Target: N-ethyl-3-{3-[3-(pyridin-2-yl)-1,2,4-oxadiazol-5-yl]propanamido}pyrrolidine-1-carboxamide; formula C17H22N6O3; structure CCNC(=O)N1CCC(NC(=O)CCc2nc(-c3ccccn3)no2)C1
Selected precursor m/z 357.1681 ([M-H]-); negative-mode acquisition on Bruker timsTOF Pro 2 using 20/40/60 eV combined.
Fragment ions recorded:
intense (30-100%): [286.129]
moderate (5-30%): [95.023 / 97.041 / 140.082 / 174.065 / 174.068 / 357.167]
faint (0-5%): [200.046]
CCS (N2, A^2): 190.4
